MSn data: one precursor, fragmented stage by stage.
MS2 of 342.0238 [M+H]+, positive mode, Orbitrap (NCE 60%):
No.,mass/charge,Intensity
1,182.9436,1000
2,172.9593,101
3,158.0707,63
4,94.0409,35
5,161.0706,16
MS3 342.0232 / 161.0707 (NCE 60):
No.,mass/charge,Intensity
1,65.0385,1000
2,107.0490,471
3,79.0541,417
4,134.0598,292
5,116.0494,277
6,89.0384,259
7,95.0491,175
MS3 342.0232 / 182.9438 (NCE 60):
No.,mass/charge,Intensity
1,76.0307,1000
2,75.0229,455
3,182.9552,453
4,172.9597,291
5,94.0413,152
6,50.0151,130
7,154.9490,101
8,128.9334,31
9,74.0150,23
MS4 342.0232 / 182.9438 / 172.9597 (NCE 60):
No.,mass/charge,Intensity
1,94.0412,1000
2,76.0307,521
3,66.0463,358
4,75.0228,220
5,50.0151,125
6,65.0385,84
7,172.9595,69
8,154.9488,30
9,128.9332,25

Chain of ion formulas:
C16H13BrN3O+, minus C9H9N3 gives C7H4BrO+
1. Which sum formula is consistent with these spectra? C16H12BrN3O
2. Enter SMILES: O=C(Nc1ccc(-c2ccn[nH]2)cc1)c1ccc(Br)cc1
